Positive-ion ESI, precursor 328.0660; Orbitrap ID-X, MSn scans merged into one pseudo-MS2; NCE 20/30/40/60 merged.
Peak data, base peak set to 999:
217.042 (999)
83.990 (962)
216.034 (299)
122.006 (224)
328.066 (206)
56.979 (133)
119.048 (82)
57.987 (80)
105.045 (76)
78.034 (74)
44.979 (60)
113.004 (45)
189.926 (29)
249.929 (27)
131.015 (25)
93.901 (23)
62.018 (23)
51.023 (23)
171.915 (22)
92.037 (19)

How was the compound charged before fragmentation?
[M+H]+
What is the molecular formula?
C15H10FN5OS
Count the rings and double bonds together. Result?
13
Which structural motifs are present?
benzene ring; pyridine; aryl fluoride
Structure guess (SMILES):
Fc1ccc(OCc2nnc3sc(-c4cccnc4)nn23)cc1
So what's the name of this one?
4-fluorophenyl [6-(3-pyridinyl)[1,2,4]triazolo[3,4-b][1,3,4]thiadiazol-3-yl]methyl ether
